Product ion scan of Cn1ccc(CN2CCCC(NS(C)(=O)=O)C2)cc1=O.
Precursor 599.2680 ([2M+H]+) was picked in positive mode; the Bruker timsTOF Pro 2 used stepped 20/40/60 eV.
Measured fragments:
Faint (up to 5%) | 131.0530 134.0864 [C5H14N2S+]
Moderate (5 to 30%) | 205.1354
Intense (over 30%) | 300.1379 [C13H22N3O3S+]
